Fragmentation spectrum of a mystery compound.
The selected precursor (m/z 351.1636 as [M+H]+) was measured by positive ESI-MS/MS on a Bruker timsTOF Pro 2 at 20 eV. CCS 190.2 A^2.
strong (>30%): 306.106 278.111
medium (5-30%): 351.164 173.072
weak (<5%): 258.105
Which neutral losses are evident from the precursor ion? C2H7N (dimethylamine or ethylamine) to 306.106
What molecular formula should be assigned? C17H20F2N4O2
Structure, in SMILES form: Cc1nc2cc(C(=O)NC3(C(=O)N(C)C)CC(F)(F)C3)ccc2n1C
